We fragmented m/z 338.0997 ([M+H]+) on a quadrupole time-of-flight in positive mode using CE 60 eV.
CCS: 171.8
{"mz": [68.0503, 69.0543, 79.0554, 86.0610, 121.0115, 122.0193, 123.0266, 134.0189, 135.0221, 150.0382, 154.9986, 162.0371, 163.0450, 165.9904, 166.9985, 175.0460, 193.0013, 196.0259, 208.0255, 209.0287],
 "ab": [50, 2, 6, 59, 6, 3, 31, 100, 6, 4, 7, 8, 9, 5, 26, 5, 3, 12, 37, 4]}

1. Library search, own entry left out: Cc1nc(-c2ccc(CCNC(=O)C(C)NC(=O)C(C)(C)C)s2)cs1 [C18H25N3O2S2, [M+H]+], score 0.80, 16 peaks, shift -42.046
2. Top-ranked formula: C15H19N3O2S2
3. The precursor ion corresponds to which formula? C15H20N3O2S2+
4. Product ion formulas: 208.0255 C10H10NS2+; 196.0259 C9H10NS2+; 163.0450 C9H9NS+; 86.0610 C4H8NO+; 68.0503 C4H6N+
5. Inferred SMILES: Cc1nc(-c2ccc(CCNC(=O)C3CC(O)CN3)s2)cs1
